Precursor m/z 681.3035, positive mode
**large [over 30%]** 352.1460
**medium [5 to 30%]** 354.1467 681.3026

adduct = [2M+Na]+
neutral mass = 329.1562
formula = C18H23N3OS
fragments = 352.1460 C18H23N3NaOS+
instrument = Bruker timsTOF Pro 2
collision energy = 20 eV
ccs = 259.6
